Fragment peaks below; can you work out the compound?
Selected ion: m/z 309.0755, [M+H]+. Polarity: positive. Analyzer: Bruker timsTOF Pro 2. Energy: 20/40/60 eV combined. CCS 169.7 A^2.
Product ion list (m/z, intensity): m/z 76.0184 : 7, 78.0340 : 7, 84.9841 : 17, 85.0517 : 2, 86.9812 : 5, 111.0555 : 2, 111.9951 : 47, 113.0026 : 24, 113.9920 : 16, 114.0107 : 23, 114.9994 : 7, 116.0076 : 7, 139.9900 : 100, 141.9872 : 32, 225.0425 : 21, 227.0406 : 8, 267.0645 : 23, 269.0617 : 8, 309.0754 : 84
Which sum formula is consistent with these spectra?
C13H13ClN4O3
Output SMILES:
Cc1nc(C2CN(C(=O)c3ccncc3Cl)CCO2)no1
